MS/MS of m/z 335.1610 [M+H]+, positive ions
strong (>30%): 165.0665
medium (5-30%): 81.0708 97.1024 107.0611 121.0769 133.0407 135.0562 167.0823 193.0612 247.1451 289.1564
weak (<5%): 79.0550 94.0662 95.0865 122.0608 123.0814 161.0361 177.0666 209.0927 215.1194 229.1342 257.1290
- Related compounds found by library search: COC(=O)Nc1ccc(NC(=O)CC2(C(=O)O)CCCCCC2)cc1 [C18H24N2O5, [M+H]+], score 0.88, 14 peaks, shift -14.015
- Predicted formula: C17H22N2O5
- What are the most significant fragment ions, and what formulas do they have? 165.0665 C8H9N2O2+; 121.0769 C7H9N2+; 107.0611 C6H7N2+
- how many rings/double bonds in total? 8
- Compound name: 1-[({4-[(methoxycarbonyl)amino]phenyl}carbamoyl)methyl]cyclohexane-1-carboxylic acid
- What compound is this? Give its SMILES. COC(=O)Nc1ccc(NC(=O)CC2(C(=O)O)CCCCC2)cc1
- Instrument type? Bruker timsTOF Pro 2
- Energy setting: 40 eV
